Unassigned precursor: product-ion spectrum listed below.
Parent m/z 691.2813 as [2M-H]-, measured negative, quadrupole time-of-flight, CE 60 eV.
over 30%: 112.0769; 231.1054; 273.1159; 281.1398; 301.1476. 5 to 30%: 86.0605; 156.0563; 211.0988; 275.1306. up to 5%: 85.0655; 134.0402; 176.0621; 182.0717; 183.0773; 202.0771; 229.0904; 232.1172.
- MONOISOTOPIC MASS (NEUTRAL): 346.1441
- m/z 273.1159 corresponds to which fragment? C14H14FN4O-
- Formula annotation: C17H19FN4O3
- Which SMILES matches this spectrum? CC(C)(C(=O)O)C(=O)N1CCn2c(Cc3ccccc3F)nnc2C1
